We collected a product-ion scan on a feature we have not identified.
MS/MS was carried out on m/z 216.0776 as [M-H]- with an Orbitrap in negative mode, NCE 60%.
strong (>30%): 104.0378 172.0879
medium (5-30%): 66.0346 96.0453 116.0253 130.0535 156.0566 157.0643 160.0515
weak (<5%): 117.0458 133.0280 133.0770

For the [M-H]- case the neutral comes to 216.0776 + 1.0073 = 217.0849 Da.
Even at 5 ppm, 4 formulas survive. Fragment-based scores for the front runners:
C11H11N3O2 -1.2 ppm, 100%
C8H15ClF3N +1.7 ppm, 0%
C6H12ClN7 +2.8 ppm, 42%
C6H11F4N3O +4.8 ppm, 20%
Unlike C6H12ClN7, C11H11N3O2 can explain m/z 172.0879, namely as C10H10N3-.
C11H11N3O2 accounts for the largest share of fragment intensity and is selected (-1.2 ppm, RDBE 8).
My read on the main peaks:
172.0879 C10H10N3-, loss of carbon dioxide (CO2)
160.0515 C8H6N3O-, loss of C3H4O
157.0643 C9H7N3-, loss of C2H3O2
156.0566 C9H6N3-, loss of C2H4O2
133.0280 C6H3N3O-, loss of C5H7O
130.0535 C8H6N2-, loss of C3H4NO2
117.0458 C7H5N2-, loss of C4H5NO2
116.0253 C6H2N3-, loss of C5H8O2
Note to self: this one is Cn1ncc2c(C(=O)O)cc(C3CC3)nc21, C11H11N3O2.
